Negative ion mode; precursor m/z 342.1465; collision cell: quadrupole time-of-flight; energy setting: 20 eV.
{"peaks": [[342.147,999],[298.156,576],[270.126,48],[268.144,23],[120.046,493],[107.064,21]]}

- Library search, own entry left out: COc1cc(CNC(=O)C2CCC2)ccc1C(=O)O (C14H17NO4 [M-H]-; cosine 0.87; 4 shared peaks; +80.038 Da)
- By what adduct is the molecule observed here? [M-H]-
- Neutral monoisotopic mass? 343.1532
- Which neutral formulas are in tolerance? C18H21N3O4 (+1.7 ppm), C15H28ClF2NOS (-3.0 ppm), C15H25N3O4S (-8.2 ppm), C11H26N3O7P (+8.6 ppm); 49 CHNOPSFCl formulas within 10 ppm
- Formula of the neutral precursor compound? C18H21N3O4
- What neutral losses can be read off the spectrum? CO2 (carbon dioxide) to 298.156
- Structure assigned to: 3-({[(2R,3S)-2-(1-ethyl-1H-pyrazol-5-yl)oxolan-3-yl]methyl}carbamoyl)benzoic acid
- Inferred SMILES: CCn1nccc1C1OCCC1CNC(=O)c1cccc(C(=O)O)c1
